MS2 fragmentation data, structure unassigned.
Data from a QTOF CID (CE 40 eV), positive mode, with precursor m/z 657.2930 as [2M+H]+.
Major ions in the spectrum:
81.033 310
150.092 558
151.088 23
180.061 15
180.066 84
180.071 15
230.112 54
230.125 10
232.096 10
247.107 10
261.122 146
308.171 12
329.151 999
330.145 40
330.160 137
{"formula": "C18H20N2O4", "smiles": "CCOc1ccc(N2CC(C(=O)NCc3ccco3)CC2=O)cc1"}
